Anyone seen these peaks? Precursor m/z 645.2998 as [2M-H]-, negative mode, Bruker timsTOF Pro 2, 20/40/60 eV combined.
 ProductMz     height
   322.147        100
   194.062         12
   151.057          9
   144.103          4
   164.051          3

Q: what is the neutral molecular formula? C17H22FNO4. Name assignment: 2-ethyl-2-{[(7-fluoro-3,4-dihydro-2H-1-benzopyran-3-yl)formamido]methyl}butanoic acid. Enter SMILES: CCC(CC)(CNC(=O)C1COc2cc(F)ccc2C1)C(=O)O.
